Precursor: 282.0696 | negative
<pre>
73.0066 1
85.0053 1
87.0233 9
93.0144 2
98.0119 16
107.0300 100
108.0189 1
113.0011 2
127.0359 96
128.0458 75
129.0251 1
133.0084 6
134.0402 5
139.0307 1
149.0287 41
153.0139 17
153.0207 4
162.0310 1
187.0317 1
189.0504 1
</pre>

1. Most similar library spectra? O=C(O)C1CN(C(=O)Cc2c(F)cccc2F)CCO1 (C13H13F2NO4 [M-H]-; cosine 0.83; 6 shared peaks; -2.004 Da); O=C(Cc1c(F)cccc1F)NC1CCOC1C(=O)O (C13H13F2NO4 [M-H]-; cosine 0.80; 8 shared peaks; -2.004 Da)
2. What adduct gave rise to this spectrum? [M-H]-
3. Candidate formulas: C12H11F2N3O3 (+0.1 ppm), C10H16F2NO4P (-5.7 ppm), C12H11F6N (-9.5 ppm); 33 CHNOPSFCl formulas within 10 ppm
4. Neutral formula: C12H11F2N3O3
5. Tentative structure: CN(Cc1noc(O)n1)C(=O)Cc1cc(F)ccc1F
6. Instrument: Bruker timsTOF Pro 2
7. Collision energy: 60 eV
8. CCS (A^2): 163.2
